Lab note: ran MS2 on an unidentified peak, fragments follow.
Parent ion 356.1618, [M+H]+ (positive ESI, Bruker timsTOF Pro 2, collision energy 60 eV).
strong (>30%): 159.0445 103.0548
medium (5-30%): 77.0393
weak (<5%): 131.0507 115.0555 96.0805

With [M+H]+ as the ion type, we get M = 356.1618 - 1.0073 = 355.1545.
58 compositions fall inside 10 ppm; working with C19H21N3O4 (+3.7 ppm; RDBE 11).
Consistent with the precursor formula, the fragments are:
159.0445 C10H7O2+, loss of C9H15N3O2
103.0548 C8H7+, loss of C11H15N3O4
77.0393 C6H5+, loss of C13H17N3O4; phenyl
Parts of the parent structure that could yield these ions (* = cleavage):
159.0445 *C(=O)c1cc2cccc(C)c2o1
The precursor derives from 3-[(3-methyl-1,2,4-oxadiazol-5-yl)methyl]-1-(7-methyl-1-benzofuran-2-carbonyl)piperidin-3-ol (C19H21N3O4), SMILES Cc1noc(CC2(O)CCCN(C(=O)c3cc4cccc(C)c4o3)C2)n1.
